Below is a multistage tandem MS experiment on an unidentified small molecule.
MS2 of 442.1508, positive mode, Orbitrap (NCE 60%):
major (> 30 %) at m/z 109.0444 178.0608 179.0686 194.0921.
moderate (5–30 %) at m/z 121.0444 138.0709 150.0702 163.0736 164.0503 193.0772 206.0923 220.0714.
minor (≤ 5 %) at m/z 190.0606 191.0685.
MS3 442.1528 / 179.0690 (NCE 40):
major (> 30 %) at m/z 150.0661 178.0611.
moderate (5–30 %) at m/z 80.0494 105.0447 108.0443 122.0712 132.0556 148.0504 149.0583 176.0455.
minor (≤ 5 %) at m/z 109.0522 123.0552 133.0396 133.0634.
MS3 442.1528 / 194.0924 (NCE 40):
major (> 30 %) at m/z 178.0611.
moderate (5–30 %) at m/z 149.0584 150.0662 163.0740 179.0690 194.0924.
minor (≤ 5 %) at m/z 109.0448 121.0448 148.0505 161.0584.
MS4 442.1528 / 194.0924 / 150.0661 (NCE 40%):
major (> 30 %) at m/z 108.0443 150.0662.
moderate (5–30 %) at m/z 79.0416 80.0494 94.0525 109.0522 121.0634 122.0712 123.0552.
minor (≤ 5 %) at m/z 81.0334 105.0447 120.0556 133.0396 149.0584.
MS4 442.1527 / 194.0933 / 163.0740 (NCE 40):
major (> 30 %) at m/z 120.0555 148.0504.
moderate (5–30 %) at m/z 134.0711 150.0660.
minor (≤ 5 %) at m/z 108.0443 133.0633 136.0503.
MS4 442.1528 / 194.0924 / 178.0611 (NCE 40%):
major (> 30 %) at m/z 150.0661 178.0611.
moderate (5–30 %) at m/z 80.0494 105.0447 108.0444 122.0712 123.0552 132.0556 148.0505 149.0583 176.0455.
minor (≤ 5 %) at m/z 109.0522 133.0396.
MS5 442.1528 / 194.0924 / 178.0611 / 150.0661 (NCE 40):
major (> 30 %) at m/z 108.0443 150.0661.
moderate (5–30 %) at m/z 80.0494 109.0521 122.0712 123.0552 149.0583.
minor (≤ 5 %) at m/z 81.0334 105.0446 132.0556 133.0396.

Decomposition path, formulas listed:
C21H21FN5O5+, minus C13H12FN2O3 gives C8H9N3O2+
C21H21FN5O5+, minus C12H9FN2O3 gives C9H12N3O2+, minus C2H4O gives C7H8N3O+
C21H21FN5O5+, minus C12H9FN2O3 gives C9H12N3O2+, minus CH4 gives C8H8N3O2+, minus CO gives C7H8N3O+
1. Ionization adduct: [M+H]+
2. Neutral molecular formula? C21H20FN5O5
3. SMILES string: COc1cc2nc(NC(=O)CN3C(=O)NC(C)(c4ccc(F)cc4)C3=O)[nH]c2cc1OC
